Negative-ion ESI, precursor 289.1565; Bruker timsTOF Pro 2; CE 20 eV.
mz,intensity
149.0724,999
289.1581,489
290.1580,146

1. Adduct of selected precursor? [M-H]-
2. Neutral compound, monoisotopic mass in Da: 290.1630
3. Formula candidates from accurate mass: C16H22N2O3 (+2.5 ppm), C10H23N6O2P (+6.1 ppm), C9H19FN8O2 (+7.8 ppm); 15 CHNOPSFCl formulas within 10 ppm
4. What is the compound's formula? C16H22N2O3
5. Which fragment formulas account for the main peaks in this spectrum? 149.0724 C8H9N2O-
6. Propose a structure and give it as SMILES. CCc1ccnc(C(=O)NC2(CC(=O)O)CCCCC2)c1
7. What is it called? 2-[1-(4-ethylpyridine-2-amido)cyclohexyl]acetic acid
